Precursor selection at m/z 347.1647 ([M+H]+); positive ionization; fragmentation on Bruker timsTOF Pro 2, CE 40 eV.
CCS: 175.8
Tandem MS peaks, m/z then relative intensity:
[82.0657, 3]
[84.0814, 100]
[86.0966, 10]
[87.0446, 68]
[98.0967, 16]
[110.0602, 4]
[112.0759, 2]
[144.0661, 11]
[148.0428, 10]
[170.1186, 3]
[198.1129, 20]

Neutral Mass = 346.1562
Candidate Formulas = C10H21F3N6O4 (-0.6 ppm), C10H25Cl2FN8 (+3.2 ppm), C15H26N2O5S (+3.4 ppm), C8H21ClF2N10O (+5.2 ppm), C15H29ClF2O2S (+8.5 ppm); 63 CHNOPSFCl formulas within 10 ppm
Formula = C15H26N2O5S
Diagnostic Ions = 84.0814 = tetrahydropyridinium (piperidine type)
Smiles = O=C(C1COCCO1)N1CCC(S(=O)(=O)N2CCCCC2)CC1
